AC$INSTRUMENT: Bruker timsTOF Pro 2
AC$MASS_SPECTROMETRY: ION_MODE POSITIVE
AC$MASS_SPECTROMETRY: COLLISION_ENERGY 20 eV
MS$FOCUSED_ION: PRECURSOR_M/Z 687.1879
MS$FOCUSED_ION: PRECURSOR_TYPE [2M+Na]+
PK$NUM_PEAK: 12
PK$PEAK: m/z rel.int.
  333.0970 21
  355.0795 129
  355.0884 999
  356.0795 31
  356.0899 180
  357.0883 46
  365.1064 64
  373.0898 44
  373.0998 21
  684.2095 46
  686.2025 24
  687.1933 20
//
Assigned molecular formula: C14H15F3N2O4
Rings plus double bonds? 7
